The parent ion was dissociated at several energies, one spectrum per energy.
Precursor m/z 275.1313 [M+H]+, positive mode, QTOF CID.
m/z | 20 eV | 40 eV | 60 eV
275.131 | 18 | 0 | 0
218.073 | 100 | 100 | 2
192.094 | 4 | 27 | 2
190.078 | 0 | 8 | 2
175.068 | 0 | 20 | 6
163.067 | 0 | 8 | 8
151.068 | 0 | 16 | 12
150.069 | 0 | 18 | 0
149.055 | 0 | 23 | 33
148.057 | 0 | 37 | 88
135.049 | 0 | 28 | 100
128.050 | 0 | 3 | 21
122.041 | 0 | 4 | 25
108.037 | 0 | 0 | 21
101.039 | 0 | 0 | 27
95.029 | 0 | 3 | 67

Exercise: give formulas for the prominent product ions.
218.073 C11H9FN3O+; 192.094 C10H11FN3+; 175.068 C10H8FN2+; 150.069 C7H8N3O+; 95.029 C6H4F+
Formula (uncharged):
C14H15FN4O
What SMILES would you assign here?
Cc1cc(NC(=O)NC2CC2)nn1-c1cccc(F)c1
